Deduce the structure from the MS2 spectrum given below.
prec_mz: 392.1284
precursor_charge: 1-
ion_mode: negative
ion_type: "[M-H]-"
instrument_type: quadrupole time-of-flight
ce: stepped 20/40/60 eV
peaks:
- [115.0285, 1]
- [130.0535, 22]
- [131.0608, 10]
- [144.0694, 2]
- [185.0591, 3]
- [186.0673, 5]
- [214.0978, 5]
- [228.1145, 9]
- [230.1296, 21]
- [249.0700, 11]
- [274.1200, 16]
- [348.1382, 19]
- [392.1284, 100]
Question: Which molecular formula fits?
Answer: C18H23N3O5S
Question: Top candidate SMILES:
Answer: Cc1nc2cc(C(=O)NC(C(=O)O)C(C)C)ccc2n1C1CCS(=O)(=O)C1
